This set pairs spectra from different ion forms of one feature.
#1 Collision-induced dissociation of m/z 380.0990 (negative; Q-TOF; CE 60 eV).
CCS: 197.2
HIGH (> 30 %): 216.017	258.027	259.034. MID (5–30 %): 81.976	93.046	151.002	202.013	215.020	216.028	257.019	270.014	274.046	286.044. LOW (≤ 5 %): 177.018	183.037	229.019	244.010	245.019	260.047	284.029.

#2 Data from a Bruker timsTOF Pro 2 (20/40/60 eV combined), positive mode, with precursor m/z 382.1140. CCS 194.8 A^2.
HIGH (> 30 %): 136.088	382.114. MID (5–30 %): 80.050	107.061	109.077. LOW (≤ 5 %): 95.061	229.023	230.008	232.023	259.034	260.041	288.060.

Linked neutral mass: 381.1063 from 380.0990 as [M-H]-; 381.1067 from 382.1140 as [M+H]+
Composition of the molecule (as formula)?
C19H16FN5OS
Interpreted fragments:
from the [M-H]- precursor, 274.046 C13H9FN3OS-; 270.014 C13H5FN3OS-; 257.019 C13H6FN2OS-; 216.017 C11H5FN2S-; 93.046 C5H5N2-
Compound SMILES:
O=c1[nH]c(CN2CCc3cn[nH]c3C2)nc2cc(-c3ccc(F)cc3)sc12
Name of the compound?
6-(4-fluorophenyl)-2-({1H,4H,5H,6H,7H-pyrazolo[3,4-c]pyridin-6-yl}methyl)-3H,4H-thieno[3,2-d]pyrimidin-4-one
